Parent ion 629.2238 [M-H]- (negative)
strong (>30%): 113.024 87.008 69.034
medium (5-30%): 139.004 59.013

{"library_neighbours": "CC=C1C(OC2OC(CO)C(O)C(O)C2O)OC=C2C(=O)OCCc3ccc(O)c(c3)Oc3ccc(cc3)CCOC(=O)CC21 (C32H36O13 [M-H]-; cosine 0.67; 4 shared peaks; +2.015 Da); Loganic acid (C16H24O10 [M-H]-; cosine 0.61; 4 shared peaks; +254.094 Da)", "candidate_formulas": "C32H38O13 (-0.3 ppm), C26H43Cl2F2N4O5P (-0.9 ppm), C24H43ClN4O11S (-4.3 ppm); 421 CHNOPSFCl formulas within 5 ppm", "formula": "C32H38O13", "diagnostic_ions": "113.024 = hexuronic-acid or hexose ring fragment, 59.013 = acetate or sugar cross-ring ion", "np_class": "Terpenoids / Monoterpenoids", "smiles": "CC=C1C(OC2OC(CO)C(O)C(O)C2O)OC=C(C(=O)OCCc2ccc(O)cc2)C1CC(=O)OCCc1ccc(O)cc1", "main_genus": "Fraxinus", "instrument": "Orbitrap ID-X", "collision_energy": "60% (normalized)"}
